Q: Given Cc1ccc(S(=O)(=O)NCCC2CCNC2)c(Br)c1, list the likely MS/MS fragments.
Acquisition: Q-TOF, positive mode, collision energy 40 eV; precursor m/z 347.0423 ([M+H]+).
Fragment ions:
168.965 -- 999 "C7H6Br+"
232.927 -- 841 "C7H6BrO2S+"
98.097 -- 701 "C6H12N+"
196.972 -- 440
330.015 -- 371 "C13H17BrNO2S+"
96.081 -- 293 "C6H10N+"
184.960 -- 275
90.046 -- 74 "C7H6+"
347.043 -- 50 "C13H20BrN2O2S+"
108.056 -- 33
